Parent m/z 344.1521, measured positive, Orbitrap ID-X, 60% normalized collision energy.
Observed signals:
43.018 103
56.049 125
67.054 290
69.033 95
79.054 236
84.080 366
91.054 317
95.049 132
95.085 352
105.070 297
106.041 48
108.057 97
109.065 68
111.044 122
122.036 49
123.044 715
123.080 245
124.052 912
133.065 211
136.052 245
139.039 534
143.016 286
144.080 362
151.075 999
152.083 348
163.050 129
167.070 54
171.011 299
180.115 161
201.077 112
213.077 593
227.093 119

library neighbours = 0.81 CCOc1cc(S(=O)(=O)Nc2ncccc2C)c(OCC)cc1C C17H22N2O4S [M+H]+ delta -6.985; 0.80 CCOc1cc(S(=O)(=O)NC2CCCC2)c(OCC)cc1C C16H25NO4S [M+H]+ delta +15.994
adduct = [M+H]+
formula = C16H25NO5S
fragments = 152.083 C9H12O2+, 151.075 C9H11O2+, 105.070 C8H9+, 84.080 C5H10N+, 67.054 C5H7+
rdbe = 5
name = 2,5-diethoxy-4-methyl-N-[(oxolan-2-yl)methyl]benzene-1-sulfonamide
smiles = CCOc1cc(S(=O)(=O)NCC2CCCO2)c(OCC)cc1C
